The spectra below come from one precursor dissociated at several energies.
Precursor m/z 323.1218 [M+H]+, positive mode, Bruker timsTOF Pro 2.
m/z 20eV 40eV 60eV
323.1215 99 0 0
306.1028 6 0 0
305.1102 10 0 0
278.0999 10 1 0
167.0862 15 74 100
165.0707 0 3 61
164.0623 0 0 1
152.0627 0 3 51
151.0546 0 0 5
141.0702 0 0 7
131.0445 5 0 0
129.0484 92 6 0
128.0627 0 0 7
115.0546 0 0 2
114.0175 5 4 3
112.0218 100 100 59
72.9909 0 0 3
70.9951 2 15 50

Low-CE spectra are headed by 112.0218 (C5H6NS+); high-CE spectra are headed by 167.0862 (C13H11+).
What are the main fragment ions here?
167.0862 C13H11+; 165.0707 C13H9+; 152.0627 C12H8+; 129.0484 C5H9N2S+; 112.0218 C5H6NS+
Anyone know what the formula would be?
C19H18N2OS
SMILES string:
Cc1nc(CNC(=O)Cc2ccc(-c3ccccc3)cc2)cs1
Record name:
2-{[1,1'-biphenyl]-4-yl}-N-[(2-methyl-1,3-thiazol-4-yl)methyl]acetamide
